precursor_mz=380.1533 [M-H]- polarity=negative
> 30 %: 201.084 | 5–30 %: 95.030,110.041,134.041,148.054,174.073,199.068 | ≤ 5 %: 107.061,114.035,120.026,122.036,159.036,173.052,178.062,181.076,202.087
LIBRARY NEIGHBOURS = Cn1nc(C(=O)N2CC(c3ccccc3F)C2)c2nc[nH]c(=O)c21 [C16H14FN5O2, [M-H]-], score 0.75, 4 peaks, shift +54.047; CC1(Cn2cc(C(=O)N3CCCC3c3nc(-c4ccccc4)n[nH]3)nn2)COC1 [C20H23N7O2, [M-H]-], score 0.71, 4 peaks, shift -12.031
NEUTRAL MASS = 381.1601
CANDIDATE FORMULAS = C20H20FN5O2 (+1.2 ppm), C13H28N5O4PS (+1.6 ppm), C14H22F3N5O4 (-4.8 ppm), C25H20FN3 (-9.3 ppm); 81 CHNOPSFCl formulas within 10 ppm
FORMULA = C20H20FN5O2
FRAGMENTS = 201.084 C12H10FN2-, 199.068 C12H8FN2-, 178.062 C8H8N3O2-, 95.030 C6H4F-
SMILES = O=C(Nc1cc(C2CCCO2)n[nH]1)c1nn(-c2cccc(F)c2)c2c1CCC2
INSTRUMENT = Bruker timsTOF Pro 2
COLLISION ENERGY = 60 eV
CCS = 203.5
